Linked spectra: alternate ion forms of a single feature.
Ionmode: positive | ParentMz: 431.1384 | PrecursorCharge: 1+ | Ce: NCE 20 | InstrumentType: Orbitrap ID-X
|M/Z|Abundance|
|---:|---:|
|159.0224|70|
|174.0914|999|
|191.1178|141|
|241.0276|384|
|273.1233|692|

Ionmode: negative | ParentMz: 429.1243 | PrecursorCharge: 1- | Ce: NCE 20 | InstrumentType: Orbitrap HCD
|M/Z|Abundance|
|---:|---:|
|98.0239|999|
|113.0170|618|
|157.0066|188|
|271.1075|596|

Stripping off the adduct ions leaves 430.1311 from 431.1384 as [M+H]+, 430.1316 from 429.1243 as [M-H]-.
Q: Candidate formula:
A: C20H22N4O5S
Q: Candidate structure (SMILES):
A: COc1ccc2[nH]cc(CCNC(=O)c3sc(NC(=O)CCC(=O)O)nc3C)c2c1
Q: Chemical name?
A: EiM08-26631
